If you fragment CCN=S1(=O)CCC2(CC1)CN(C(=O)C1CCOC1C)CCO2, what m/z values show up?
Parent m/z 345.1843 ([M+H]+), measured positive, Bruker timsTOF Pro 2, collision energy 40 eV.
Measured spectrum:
ProductMz;Intensity;Ion
69.034;0.55;C4H5O+
112.077;1.00;C6H10NO+
126.092;0.55;C7H12NO+
129.038;0.31;C6H9OS+
138.092;0.35;C8H12NO+
140.108;0.50;C8H14NO+
188.075;0.62;C8H14NO2S+
345.184;0.56;C16H29N2O4S+
CCS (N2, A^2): 183.3
